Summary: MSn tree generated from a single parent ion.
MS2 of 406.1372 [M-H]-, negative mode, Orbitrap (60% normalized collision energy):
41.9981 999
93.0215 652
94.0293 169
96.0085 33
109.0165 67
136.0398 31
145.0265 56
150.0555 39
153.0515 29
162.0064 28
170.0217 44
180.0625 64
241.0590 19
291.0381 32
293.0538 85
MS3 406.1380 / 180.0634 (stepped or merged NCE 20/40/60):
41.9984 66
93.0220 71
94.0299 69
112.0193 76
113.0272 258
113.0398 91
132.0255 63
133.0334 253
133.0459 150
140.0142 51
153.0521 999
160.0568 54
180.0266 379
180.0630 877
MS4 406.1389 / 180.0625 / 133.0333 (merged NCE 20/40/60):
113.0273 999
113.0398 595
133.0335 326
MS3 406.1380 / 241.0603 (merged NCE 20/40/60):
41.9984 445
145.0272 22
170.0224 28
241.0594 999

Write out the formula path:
C20H19F3N3O3-, minus C10H11FN2O3 gives C10H8F2N-
C20H19F3N3O3-, minus C9H11NO2 gives C11H8F3N2O-
Which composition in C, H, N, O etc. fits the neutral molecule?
C20H20F3N3O3
What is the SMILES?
CC(C)Oc1cncc(C(=O)N2CCNC(=O)C2c2ccc(C(F)(F)F)cc2)c1
